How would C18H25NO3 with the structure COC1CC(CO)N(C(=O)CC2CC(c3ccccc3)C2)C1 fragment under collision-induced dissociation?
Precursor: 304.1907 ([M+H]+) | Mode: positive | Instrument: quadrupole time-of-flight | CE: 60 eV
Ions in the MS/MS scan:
STRONG (30-100%): 91.0546
MEDIUM (5-30%): 82.0655 128.0622 100.0759 80.0498 115.0546 129.0693
WEAK (0-5%): 114.0917 127.0545 65.0391 67.0419 117.0702 105.0703 130.0766
Ion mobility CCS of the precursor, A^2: 167.1
